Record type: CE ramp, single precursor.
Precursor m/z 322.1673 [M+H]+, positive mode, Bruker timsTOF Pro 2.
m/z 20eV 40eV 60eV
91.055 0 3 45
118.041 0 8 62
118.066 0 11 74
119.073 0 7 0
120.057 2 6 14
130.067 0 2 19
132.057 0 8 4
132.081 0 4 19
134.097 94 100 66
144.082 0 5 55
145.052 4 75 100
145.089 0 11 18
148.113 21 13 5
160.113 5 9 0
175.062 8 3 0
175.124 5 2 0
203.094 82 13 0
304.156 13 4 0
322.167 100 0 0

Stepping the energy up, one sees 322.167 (C18H20N5O+) lose its lead to 145.052 (C7H5N4+).
Fragmentation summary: 304.156 C18H18N5+, 203.094 C10H11N4O+, 148.113 C10H14N+, 145.089 C10H11N+, 145.052 C7H5N4+, 144.082 C10H10N+, 134.097 C9H12N+, 132.081 C9H10N+
Provide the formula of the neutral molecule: C18H19N5O
Annotated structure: CC1CN(C)c2ccccc2CN1C(=O)c1nccn2ccnc12
